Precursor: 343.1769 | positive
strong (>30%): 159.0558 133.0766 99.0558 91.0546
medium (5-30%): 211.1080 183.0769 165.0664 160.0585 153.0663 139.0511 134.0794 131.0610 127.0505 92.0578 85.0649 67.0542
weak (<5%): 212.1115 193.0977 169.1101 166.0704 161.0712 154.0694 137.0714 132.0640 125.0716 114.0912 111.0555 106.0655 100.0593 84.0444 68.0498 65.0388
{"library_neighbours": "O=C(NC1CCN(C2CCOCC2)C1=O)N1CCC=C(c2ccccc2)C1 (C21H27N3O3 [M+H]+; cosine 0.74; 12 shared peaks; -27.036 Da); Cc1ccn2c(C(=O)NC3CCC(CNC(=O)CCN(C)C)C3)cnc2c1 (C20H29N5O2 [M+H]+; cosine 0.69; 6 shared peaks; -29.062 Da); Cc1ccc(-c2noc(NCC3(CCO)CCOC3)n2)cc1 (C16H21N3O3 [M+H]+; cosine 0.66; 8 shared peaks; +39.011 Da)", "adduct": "[M+H]+", "candidate_formulas": "C18H22N4O3 (+1.3 ppm), C16H24F2N4S (+1.9 ppm), C13H28FN2O5P (-6.9 ppm); 49 CHNOPSFCl formulas within 10 ppm", "formula": "C18H22N4O3", "smiles": "C1(N2CCC(Nc3nc(-c4ccc(C)cc4)no3)C2=O)CCOCC1", "instrument": "Bruker timsTOF Pro 2", "collision_energy": "40 eV", "ccs": "187.2"}
